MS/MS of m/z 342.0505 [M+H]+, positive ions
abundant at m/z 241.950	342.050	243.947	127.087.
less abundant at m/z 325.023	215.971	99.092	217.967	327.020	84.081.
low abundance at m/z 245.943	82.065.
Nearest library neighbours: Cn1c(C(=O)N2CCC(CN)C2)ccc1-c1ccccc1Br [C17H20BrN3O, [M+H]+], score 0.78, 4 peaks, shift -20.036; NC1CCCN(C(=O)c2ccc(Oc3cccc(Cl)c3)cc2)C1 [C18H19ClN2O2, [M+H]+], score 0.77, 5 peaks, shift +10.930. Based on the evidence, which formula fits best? C14H16ClN3OS2. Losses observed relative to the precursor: H3N (ammonia) to 325.023. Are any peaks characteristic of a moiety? 84.081 = tetrahydropyridinium (piperidine type). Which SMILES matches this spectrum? Cc1nc(-c2ccc(Cl)s2)sc1C(=O)N1CCCC(N)C1. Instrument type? Bruker timsTOF Pro 2. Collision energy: 20 eV. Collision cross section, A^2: 184.2.
